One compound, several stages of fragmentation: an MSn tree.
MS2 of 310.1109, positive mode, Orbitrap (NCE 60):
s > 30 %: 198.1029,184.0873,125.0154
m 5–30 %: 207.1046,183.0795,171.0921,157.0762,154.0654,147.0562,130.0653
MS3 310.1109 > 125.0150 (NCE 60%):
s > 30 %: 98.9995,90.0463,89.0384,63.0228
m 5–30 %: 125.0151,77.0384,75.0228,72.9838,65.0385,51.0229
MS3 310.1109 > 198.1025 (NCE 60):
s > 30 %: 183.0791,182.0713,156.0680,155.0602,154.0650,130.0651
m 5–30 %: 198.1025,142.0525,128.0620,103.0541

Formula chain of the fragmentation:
C18H17ClN3+ -(C11H11N3)-> C7H6Cl+
C18H17ClN3+ -(C6H5Cl)-> C12H12N3+
{"adduct": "[M+H]+", "formula": "C18H16ClN3", "smiles": "Cc1cc2n(n1)C(c1ccc(Cl)cc1)Nc1c(C)cccc1-2"}
